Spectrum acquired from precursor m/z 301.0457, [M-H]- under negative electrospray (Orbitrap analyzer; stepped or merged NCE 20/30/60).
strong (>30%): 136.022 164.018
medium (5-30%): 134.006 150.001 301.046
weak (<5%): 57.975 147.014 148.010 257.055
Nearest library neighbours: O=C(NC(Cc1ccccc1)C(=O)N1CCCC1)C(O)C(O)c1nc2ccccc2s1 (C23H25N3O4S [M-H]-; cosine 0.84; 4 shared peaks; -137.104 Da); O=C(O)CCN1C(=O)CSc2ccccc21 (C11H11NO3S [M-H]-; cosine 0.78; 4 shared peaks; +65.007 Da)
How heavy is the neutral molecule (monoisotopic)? 302.0525
Candidate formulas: C15H8F6 (-0.1 ppm), C15H11FN2O2S (+1.5 ppm), C10H14F4N2S2 (-1.6 ppm), C14H13ClF2O3 (+2.8 ppm), C12H15ClF4S (+3.5 ppm); 29 CHNOPSFCl formulas within 5 ppm
What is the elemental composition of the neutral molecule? C15H11FN2O2S
Product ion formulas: 164.018 C8H6NOS-, 150.001 C7H4NOS-, 136.022 C7H6NS-
What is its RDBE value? 11
What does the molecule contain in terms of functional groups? amide, benzene ring, thiazole, aryl fluoride
Report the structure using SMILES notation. c1ccc(NC(=O)Cn2c(=O)sc3ccccc32)cc1F
Which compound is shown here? N-(3-fluorophenyl)-2-(2-oxo-1,3-benzothiazol-3(2H)-yl)acetamide
